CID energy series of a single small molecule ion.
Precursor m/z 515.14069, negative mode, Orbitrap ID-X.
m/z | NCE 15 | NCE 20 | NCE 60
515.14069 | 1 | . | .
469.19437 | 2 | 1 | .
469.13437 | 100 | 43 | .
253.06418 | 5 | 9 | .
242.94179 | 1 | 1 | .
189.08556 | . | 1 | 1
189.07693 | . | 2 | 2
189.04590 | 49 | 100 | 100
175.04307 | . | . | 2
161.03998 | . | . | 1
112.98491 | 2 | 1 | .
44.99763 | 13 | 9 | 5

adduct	[M+HCOO]-
fragments	469.13437 C23H22FN4O4S-
formula	C23H23FN4O4S
smiles	O=C(NCCn1nc(-c2ccc(F)cc2)ccc1=O)c1ccc(S(=O)(=O)N2CCCC2)cc1
